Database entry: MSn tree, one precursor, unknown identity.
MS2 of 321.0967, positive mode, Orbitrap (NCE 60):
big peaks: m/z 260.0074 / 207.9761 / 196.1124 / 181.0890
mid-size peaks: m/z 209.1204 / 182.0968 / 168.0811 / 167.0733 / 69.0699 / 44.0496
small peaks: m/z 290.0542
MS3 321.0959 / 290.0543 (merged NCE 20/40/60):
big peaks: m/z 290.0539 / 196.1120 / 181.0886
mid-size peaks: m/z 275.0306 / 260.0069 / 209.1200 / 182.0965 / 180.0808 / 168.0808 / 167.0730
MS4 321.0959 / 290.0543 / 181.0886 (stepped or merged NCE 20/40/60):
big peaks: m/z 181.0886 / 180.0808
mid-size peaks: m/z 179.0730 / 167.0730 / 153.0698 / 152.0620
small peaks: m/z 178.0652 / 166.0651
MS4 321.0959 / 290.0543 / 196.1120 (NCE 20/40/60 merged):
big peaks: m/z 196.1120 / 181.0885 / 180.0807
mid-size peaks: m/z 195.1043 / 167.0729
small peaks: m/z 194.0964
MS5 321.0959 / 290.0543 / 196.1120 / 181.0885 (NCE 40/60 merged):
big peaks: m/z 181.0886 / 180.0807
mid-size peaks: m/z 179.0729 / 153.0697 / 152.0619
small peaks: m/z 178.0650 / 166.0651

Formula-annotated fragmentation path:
C16H22BrN2+, minus CH5N gives C15H17BrN+, minus C2H6Br gives C13H11N+
C16H22BrN2+, minus CH5N gives C15H17BrN+, minus CH3Br gives C14H14N+, minus CH3 gives C13H11N+
{"adduct": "[M+H]+", "formula": "C16H21BrN2", "np_class": "Alkaloids > Tryptophan alkaloids > Simple indole alkaloids", "smiles": "C=CC(C)(C)c1[nH]c2cc(Br)ccc2c1CCNC", "name": "desformylflustrabromine"}
